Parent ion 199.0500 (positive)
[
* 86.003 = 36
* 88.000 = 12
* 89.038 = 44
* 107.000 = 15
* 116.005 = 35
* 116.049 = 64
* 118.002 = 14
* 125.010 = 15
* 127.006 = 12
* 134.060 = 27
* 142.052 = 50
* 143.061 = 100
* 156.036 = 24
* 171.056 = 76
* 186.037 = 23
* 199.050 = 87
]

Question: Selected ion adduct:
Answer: [M+H-H2O]+
Question: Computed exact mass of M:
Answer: 216.0535
Question: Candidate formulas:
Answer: C9H10F2N2S (+0.1 ppm), C11H8N2O3 (-0.9 ppm), C6H9ClN6O (+3.0 ppm); 5 CHNOPSFCl formulas within 5 ppm
Question: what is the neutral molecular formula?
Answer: C11H8N2O3
Question: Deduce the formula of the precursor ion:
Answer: C11H7N2O2+
Question: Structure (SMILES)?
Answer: O=C(O)c1ccc(-c2cccnc2)[nH]c1=O
Question: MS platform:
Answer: Orbitrap ID-X
Question: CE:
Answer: stepped or merged NCE 20/30/60
